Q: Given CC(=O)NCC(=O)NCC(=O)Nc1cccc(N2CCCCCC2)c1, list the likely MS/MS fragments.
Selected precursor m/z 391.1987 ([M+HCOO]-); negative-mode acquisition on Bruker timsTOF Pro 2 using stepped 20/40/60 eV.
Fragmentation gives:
ms2 = [(113.035, 4), (155.046, 8), (189.140, 25), (246.161, 65), (303.183, 10), (345.194, 100)]
Ion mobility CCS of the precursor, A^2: 199.2
